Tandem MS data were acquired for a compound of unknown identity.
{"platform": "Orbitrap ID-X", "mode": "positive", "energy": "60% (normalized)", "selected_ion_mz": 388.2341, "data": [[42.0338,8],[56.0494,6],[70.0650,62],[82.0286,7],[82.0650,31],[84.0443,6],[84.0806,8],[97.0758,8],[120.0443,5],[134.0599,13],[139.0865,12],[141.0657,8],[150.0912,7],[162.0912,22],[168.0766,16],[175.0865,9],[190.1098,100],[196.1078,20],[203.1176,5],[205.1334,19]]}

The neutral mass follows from [M+H]+ as 388.2341 - 1.0073 = 387.2268 Da.
23 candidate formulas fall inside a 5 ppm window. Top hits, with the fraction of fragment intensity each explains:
C20H29N5O3 -0.6 ppm, 100%
C14H30N9O2P +2.1 ppm, 100%
C17H30FN5O4 -3.5 ppm, 96%
Parsimony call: C20H29N5O3 (-0.6 ppm, RDBE 9) beats C14H30N9O2P, which covers the fragments equally but needs more heteroatom kinds.
Reading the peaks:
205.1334 C12H17N2O+, loss of C8H13N3O2
196.1078 C9H14N3O2+, loss of C11H16N2O
168.0766 C7H10N3O2+, loss of C13H20N2O
162.0912 C10H12NO+, loss of C10H18N4O2
134.0599 C8H8NO+, loss of C12H22N4O2
82.0650 C5H8N+, loss of C15H22N4O3
70.0650 C4H8N+, loss of C16H22N4O3
Likely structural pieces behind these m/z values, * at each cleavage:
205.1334 *CN1CCN(c2ccccc2OC)CC1
196.1078 *CCCNc1cc(=O)n(C)c(=O)n1C
168.0766 *CNc1cc(=O)n(C)c(=O)n1C
What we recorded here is urapidil, with formula C20H29N5O3 and SMILES COc1ccccc1N1CCN(CCCNc2cc(=O)n(C)c(=O)n2C)CC1.
